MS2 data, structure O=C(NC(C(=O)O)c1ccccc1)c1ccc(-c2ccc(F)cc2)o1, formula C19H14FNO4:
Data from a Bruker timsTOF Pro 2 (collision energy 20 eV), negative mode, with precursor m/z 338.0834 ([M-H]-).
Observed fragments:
104.0496   13
161.0388   56
161.0525   11
294.0935   100
CCS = 255.0
